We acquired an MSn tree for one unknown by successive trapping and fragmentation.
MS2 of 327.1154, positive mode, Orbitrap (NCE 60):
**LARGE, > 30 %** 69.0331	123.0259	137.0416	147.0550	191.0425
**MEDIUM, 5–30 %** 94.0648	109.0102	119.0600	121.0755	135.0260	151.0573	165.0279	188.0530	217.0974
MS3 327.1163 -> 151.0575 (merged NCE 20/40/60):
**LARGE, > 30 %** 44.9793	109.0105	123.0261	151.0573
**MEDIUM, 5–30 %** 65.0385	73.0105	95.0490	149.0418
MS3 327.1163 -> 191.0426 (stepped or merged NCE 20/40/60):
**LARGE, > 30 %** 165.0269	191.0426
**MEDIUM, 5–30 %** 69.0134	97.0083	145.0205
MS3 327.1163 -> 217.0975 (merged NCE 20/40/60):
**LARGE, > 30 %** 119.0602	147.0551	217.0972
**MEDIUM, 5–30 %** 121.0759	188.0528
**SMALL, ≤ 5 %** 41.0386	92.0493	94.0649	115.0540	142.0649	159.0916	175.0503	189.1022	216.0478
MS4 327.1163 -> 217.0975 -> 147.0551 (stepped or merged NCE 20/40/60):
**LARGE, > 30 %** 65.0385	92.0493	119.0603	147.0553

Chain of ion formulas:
C18H19N2O2S+ -(C9H8N2O2)-> C9H11S+
C18H19N2O2S+ -(C6H6S)-> C12H13N2O2+ -(C4H6O)-> C8H7N2O+
ADDUCT	[M+H]+
FORMULA	C18H18N2O2S
SMILES	O=C1CN(C(=O)CCCSc2ccccc2)c2ccccc2N1
